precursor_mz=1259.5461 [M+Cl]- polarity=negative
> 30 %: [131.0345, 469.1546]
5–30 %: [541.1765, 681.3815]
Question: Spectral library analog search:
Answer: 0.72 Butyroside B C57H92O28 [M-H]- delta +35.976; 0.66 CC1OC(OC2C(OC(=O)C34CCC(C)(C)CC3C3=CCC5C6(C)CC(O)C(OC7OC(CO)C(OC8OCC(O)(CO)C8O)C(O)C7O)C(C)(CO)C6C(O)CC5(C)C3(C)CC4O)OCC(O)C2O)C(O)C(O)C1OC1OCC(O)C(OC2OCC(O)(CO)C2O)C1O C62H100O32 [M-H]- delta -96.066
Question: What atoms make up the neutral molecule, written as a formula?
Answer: C57H92O28
Question: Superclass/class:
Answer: Prenol lipids / Terpene glycosides
Question: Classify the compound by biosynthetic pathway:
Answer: Terpenoids > Triterpenoids
Question: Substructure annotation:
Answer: ester; alcohol; glycoside
Question: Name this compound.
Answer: Platycodin D
Question: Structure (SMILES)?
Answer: CC1OC(OC2C(OC(=O)C34CCC(C)(C)CC3C3=CCC5C6(C)CC(O)C(OC7OC(CO)C(O)C(O)C7O)C(CO)(CO)C6CCC5(C)C3(C)CC4O)OCC(O)C2O)C(O)C(O)C1OC1OCC(O)C(OC2OCC(O)(CO)C2O)C1O
Question: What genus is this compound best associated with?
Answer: Platycodon
Question: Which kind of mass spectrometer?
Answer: Orbitrap ID-X
Question: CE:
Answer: NCE 30
